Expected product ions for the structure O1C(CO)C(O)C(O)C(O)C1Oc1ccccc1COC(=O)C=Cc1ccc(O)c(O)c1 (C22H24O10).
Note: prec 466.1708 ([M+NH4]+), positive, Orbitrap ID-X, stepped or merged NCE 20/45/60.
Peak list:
79.0540; 6
107.0489; 100
131.0491; 3
133.0646; 6
149.0595; 3
163.0390; 4
177.0551; 38
193.0500; 7
269.0817; 4
